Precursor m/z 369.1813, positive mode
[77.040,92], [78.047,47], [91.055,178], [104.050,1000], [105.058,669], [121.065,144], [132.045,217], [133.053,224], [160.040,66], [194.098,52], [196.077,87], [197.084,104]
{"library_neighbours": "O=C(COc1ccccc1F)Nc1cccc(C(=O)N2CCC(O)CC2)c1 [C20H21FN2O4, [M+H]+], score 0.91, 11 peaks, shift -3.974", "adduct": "[M+H]+", "formula": "C21H24N2O4", "rdbe": "11", "name": "N-[3-(3-hydroxypiperidine-1-carbonyl)phenyl]-2-(3-methylphenoxy)acetamide", "smiles": "Cc1cccc(OCC(=O)Nc2cccc(C(=O)N3CCCC(O)C3)c2)c1", "instrument": "Bruker timsTOF Pro 2", "collision_energy": "60 eV", "ccs": "197.8"}
